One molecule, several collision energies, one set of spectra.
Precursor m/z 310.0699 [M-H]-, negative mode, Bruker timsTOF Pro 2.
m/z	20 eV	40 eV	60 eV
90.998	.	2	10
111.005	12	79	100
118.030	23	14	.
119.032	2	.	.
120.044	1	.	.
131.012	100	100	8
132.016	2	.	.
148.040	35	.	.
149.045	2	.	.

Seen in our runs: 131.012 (C6H2F3-) tops the low-energy scan, 111.005 (C6HF2-) tops the high-energy scan.
Determine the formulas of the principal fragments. 148.040 C8H6NO2-, 131.012 C6H2F3-, 118.030 C7H4NO-, 111.005 C6HF2-. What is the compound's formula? C15H12F3NO3. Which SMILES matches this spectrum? c1c(NC(=O)c2c(F)ccc(F)c2F)ccc(OC)c1CO.
